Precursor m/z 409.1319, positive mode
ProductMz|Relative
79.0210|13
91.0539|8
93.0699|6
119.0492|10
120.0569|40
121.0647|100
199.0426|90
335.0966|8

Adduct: [M+H]+
Which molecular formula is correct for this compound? C20H24O7S
What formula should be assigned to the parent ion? C20H25O7S+
Fingerprint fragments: 91.0539 = benzyl/tropylium
What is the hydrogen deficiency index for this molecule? 9
Based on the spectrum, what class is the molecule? Phenylpropanoids and polyketides / Phenylpropanoic acids
Output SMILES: CCOC(Cc1ccc(OCCc2ccc(OS(C)(=O)=O)cc2)cc1)C(=O)O
Identify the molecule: Tesaglitazar
MS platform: Orbitrap ID-X
Collision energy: stepped or merged NCE 15/20/60
